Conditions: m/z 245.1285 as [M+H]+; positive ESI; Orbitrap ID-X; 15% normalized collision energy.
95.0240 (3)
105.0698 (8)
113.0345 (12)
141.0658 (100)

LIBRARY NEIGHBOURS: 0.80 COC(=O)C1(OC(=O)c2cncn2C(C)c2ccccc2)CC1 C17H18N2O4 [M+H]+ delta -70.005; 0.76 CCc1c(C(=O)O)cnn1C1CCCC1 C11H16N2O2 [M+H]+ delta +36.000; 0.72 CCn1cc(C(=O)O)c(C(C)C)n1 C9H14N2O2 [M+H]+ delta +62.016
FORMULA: C14H16N2O2
PRECURSOR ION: C14H17N2O2+
CLASS: Azoles / Imidazoles
SMILES: n1(C(C)c2ccccc2)cncc1C(=O)OCC
NAME: Etomidate
